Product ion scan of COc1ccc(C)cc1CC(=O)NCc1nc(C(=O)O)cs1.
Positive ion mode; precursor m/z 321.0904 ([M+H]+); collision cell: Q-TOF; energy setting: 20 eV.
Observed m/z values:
135.0811(1000) "C9H11O+"
159.0228(953)
141.0123(153) "C5H5N2OS+"
321.0916(52) "C15H17N2O4S+"
161.0189(50)
105.0706(32) "C8H9+"
141.9960(30) "C5H4NO2S+"
CCS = 174.6
